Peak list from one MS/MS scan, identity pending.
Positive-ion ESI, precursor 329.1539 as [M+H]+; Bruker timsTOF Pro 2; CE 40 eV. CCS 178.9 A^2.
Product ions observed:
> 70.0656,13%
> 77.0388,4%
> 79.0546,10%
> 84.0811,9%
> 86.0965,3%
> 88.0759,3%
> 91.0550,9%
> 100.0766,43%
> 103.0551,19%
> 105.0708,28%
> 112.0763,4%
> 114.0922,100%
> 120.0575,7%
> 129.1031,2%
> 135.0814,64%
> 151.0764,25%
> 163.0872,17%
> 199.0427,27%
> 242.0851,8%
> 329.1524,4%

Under [M+H]+, neutral M equals 329.1539 - 1.0073 = 328.1466 Da.
Against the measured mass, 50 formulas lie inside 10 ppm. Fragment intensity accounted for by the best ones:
C13H18F2N6O2 +2.1 ppm, 91%
C15H24N2O4S +2.9 ppm, 100%
C16H17FN6O +5.6 ppm, 94%
C15H24N2O4S (+2.9 ppm, RDBE 5) gives the best fit to the product ions.
Peak-by-peak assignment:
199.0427 C9H11O3S+, loss of C6H14N2O
135.0814 C9H11O+, loss of C6H14N2O3S
114.0922 C6H12NO+, loss of C9H13NO3S
105.0708 C8H9+, loss of C7H16N2O4S
103.0551 C8H7+, loss of C7H18N2O4S
100.0766 C5H10NO+, loss of C10H15NO3S; methylene-morpholinium
91.0550 C7H7+, loss of C8H18N2O4S; benzyl/tropylium
79.0546 C6H7+, loss of C9H18N2O4S
70.0656 C4H8N+, loss of C11H17NO4S
Proposed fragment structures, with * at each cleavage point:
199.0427 *S(=O)(=O)c1ccc(OC)c(CC)c1
135.0814 *c1ccc(OC)c(CC)c1
114.0922 *CCN1CCOCC1
105.0708 *c1ccc(*)c(CC)c1
Top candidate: 3-ethyl-4-methoxy-N-[2-(morpholin-4-yl)ethyl]benzene-1-sulfonamide, C15H24N2O4S, SMILES CCc1cc(S(=O)(=O)NCCN2CCOCC2)ccc1OC
